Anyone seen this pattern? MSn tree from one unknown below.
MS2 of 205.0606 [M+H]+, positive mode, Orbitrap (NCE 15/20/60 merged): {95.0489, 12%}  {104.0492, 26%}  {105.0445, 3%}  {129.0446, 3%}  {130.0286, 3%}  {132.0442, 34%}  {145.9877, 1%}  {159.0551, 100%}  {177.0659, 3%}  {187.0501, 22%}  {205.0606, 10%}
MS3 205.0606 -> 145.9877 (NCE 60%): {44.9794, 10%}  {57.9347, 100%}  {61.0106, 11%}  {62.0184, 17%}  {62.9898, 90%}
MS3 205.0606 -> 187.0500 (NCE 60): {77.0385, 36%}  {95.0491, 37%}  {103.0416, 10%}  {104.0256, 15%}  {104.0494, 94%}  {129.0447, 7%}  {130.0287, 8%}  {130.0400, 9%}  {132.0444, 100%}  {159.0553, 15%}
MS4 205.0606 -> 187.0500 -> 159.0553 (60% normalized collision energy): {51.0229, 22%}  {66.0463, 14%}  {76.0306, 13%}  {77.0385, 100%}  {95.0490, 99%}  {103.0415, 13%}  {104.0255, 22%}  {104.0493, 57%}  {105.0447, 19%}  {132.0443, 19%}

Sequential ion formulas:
C10H9N2O3+ -(H2O)-> C10H7N2O2+ -(CO)-> C9H7N2O+
What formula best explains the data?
C10H8N2O3
What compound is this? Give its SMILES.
O=C(O)Cn1ncc2ccccc2c1=O
